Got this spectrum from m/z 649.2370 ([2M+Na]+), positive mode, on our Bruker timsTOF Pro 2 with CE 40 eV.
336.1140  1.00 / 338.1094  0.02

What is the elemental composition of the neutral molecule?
C17H19N3OS
Which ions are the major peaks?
336.1140 C17H19N3NaOS+
